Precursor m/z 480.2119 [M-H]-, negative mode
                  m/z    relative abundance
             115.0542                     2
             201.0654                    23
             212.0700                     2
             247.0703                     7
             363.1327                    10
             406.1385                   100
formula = C26H31N3O6
rdbe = 13
class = Organic acids and derivatives > Carboxylic acids and derivatives > Amino acids, peptides, and analogues
smiles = CC(NC(=O)C1Cc2ccccc2CN1C(=O)OC(C)(C)C)C(=O)Nc1ccc2c(c1)OCCO2
instrument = Orbitrap ID-X
collision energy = NCE 20%
